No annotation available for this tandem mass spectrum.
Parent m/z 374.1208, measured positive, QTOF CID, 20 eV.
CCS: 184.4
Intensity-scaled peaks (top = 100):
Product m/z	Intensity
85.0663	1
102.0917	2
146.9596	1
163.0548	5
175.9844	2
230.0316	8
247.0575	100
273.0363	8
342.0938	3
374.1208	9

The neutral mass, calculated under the [M+H]+ assumption, is 374.1208 - 1.0073 = 373.1135 Da.
Formula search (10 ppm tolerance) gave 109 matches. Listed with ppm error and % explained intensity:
C15H15N7O5 +0.2 ppm, 98%
C15H23N3O4S2 +1.4 ppm, 96%
C16H22ClFN3O2P +3.5 ppm, 96%
Product-ion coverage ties C15H23N3O4S2 with C15H15N7O5; formula assigned as C15H23N3O4S2 (+1.4 ppm, RDBE 6).
Sub-formulas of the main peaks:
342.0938 C14H20N3O3S2+, loss of methanol (CH4O)
273.0363 C10H13N2O3S2+, loss of C5H11NO
247.0575 C9H15N2O2S2+, loss of C6H9NO2
230.0316 C9H12NO2S2+, loss of C6H12N2O2
Result: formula C15H23N3O4S2, SMILES COC1CC(NC(=O)NCC2CCN(S(=O)(=O)c3cccs3)C2)C1
